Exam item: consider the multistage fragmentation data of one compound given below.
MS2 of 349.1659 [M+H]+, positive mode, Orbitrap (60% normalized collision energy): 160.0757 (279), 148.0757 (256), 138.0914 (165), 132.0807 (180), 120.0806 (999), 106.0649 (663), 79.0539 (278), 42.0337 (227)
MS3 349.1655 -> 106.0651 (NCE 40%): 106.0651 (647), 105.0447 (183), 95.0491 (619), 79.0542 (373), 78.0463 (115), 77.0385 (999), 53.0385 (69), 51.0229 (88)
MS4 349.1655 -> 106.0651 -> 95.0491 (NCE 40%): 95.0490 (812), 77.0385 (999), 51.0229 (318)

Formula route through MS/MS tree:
C20H21N4O2+ -(C13H13N3O2)-> C7H8N+
Formula	C20H20N4O2
Class	Organoheterocyclic compounds > Pyrrolidines > Phenylpyrrolidines
Smiles	CN(C)c1cccc(-c2nc(C3CC(=O)N(c4ccccc4)C3)no2)c1
